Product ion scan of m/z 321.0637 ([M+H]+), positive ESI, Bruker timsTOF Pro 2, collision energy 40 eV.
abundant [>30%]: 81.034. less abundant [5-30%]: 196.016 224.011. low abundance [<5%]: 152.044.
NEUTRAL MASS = 320.0555
CANDIDATE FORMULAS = C11H11F3N4O2S (+2.9 ppm), C9H22ClN2O2PS2 (+4.8 ppm), C16H11F3N2S (-9.6 ppm), C11H23Cl2O2PS (+9.6 ppm); 88 CHNOPSFCl formulas within 10 ppm
FORMULA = C11H11F3N4O2S
SMILES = O=C(CSc1nncn1CC(F)(F)F)NCc1ccco1
NAME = N-[(furan-2-yl)methyl]-2-{[4-(2,2,2-trifluoroethyl)-4H-1,2,4-triazol-3-yl]sulfanyl}acetamide
